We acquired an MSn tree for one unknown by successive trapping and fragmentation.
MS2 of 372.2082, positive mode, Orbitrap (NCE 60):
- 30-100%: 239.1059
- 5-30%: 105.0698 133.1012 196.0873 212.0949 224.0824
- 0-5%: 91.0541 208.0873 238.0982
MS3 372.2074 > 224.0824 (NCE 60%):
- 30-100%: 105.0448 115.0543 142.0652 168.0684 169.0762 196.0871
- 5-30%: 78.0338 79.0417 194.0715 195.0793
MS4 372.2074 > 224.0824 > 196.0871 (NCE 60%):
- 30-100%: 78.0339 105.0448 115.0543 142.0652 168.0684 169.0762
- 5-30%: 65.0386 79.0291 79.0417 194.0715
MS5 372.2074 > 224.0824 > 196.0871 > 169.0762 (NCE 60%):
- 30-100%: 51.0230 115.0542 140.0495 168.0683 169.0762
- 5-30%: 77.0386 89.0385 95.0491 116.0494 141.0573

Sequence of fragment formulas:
C24H26N3O+ -(C11H16)-> C13H10N3O+ -(CO)-> C12H10N3+ -(CHN)-> C11H9N2+
1. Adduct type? [M+H]+
2. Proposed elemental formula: C24H25N3O
3. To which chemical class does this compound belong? Organoheterocyclic compounds > Benzimidazoles > Phenylbenzimidazoles
4. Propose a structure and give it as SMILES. COc1ccc(-n2cnc3cc(NCc4ccc(C(C)C)cc4)ccc32)cc1
